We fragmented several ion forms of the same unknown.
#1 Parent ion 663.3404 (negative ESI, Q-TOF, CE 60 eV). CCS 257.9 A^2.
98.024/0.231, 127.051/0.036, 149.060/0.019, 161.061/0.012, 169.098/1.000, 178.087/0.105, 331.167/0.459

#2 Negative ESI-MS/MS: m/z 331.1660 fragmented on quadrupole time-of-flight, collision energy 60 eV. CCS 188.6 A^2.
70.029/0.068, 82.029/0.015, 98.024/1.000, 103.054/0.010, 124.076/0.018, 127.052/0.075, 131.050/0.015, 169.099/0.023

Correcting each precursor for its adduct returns 332.1738 from 663.3404 as [2M-H]-, 332.1733 from 331.1660 as [M-H]-.
formula	C18H24N2O4
fragments	from the [2M-H]- precursor, 331.167 C18H23N2O4-, 178.087 C10H12NO2-, 169.098 C8H13N2O2-, 127.051 C5H7N2O2-, 98.024 C4H4NO2-
smiles	CC(C)N1CC(C(=O)NCC(Cc2ccccc2)C(=O)O)CC1=O
